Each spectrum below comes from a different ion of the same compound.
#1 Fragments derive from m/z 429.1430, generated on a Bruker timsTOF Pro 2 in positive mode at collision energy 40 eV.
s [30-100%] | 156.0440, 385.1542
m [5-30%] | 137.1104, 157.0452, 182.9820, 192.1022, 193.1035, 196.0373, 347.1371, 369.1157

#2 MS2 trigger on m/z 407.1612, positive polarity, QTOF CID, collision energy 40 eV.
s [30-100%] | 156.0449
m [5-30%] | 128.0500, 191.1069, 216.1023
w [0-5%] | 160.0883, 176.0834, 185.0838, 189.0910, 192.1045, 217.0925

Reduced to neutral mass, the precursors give 406.1538 from 429.1430 as [M+Na]+, 406.1539 from 407.1612 as [M+H]+.
formula: C23H22N2O5
fragments: from the [M+H]+ precursor, 216.1023 C13H14NO2+; 191.1069 C12H15O2+; 160.0883 C11H12O+; 156.0449 C10H6NO+; 128.0500 C9H6N+
smiles: COc1cc2c(cc1OC)C(CC(=O)O)N(C(=O)c1cccc3cccnc13)CC2
